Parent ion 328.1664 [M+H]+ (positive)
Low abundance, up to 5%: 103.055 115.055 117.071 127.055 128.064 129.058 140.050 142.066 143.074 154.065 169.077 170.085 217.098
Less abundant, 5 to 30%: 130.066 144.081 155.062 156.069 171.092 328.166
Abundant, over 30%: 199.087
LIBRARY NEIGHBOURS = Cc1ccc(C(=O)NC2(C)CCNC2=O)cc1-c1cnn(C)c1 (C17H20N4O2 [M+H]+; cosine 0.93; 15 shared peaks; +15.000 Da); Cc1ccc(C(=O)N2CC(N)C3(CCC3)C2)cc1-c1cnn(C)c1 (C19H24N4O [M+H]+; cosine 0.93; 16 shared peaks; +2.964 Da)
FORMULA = C18H21N3O3
SMILES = N(C(=O)c1ccc(C)c(-c2cnn(C)c2)c1)C1CCC(C(=O)O)C1
INSTRUMENT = Bruker timsTOF Pro 2
COLLISION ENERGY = 20/40/60 eV combined
CCS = 184.0
